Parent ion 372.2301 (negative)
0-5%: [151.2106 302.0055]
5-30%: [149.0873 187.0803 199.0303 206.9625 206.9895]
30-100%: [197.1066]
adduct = [M-H]-
formula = C21H31N3O3
precursor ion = C21H30N3O3-
fragments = 197.1066 C13H13N2-
smiles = c1cccc2c1nc(C1CCCCC1)n2CC(=O)NC(C)(CCO)COC
instrument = Bruker timsTOF Pro 2
collision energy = 20/40/60 eV combined
ccs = 216.3
